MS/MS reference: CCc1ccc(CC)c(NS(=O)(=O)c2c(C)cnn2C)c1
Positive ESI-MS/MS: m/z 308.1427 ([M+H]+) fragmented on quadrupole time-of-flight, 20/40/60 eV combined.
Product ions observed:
# mass	RelativeIntensity
77.040	4
91.055	7
93.063	4
97.077	11
103.055	7
106.066	3
118.066	14
119.074	38
120.081	31
132.082	3
133.089	4
134.097	14
148.113	50
161.039	8
244.182	8
308.144	100
CCS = 170.0
